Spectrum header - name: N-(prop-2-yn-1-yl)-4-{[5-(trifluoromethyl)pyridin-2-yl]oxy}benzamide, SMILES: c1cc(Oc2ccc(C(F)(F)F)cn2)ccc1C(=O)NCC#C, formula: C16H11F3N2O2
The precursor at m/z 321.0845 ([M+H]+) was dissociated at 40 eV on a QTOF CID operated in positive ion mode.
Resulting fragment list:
Large | 266.0441 [C13H7F3NO2+], 238.0482 [C12H7F3NO+]
Medium | 265.0593 [C13H8F3N2O+], 240.0638 [C12H9F3NO+], 218.0420, 210.0533 [C11H7F3N+]
Small | 190.0472, 169.0535, 146.0225 [C8H4NO2+], 141.0581
Collision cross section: 177.7
